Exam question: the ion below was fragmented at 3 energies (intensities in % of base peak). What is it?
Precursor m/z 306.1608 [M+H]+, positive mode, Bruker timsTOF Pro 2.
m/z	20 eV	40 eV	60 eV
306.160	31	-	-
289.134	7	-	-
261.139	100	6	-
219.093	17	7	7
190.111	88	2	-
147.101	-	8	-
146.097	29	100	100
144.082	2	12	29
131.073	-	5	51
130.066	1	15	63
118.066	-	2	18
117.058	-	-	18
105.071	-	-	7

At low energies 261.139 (C18H17N2+) dominates the spectrum; 146.097 (C10H12N+) does so at high energies.
{"fragments": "261.139 C18H17N2+, 219.093 C15H11N2+, 190.111 C11H14N2O+, 146.097 C10H12N+, 144.082 C10H10N+, 131.073 C9H9N+, 130.066 C9H8N+, 118.066 C8H8N+", "formula": "C19H19N3O", "smiles": "CC1CC(C(N)=O)c2ccccc2N1Cc1ccccc1C#N"}
